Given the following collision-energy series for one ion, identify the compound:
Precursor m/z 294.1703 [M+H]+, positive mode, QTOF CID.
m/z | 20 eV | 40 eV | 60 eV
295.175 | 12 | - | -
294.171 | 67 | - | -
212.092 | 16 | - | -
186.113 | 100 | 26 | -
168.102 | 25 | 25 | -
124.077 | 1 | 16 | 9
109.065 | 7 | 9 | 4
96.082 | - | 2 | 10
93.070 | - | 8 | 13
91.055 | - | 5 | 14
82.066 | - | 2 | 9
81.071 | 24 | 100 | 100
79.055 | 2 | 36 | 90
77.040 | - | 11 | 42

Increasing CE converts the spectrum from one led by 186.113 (C9H16NO3+) to one led by 81.071 (C6H9+).
Formula: C16H23NO4
Can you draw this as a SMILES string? O=C(O)C1CN(C(=O)C2CCC3CC32)CC1C1CCOC1
